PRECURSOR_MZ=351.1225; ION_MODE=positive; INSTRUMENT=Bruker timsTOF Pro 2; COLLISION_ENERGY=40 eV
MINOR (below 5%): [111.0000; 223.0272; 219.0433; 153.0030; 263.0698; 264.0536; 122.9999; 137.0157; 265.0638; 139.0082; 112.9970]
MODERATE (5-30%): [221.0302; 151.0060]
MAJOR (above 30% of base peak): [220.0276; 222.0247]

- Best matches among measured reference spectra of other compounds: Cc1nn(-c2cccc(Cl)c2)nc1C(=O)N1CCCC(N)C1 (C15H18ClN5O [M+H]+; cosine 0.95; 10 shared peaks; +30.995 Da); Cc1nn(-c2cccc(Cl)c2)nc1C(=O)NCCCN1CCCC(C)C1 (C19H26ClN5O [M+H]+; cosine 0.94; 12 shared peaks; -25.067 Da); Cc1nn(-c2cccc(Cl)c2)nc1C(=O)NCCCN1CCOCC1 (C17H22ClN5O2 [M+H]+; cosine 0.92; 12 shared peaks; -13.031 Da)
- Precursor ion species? [M+H]+
- Theoretical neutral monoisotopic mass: 350.1146
- Formula: C16H19ClN4O3
- What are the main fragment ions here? 220.0276 C10H7ClN3O+, 219.0433 C10H8ClN4+, 111.0000 C6H4Cl+
- Elucidated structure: COCC1CN(C(=O)c2nn(-c3cccc(Cl)c3)nc2C)CCO1
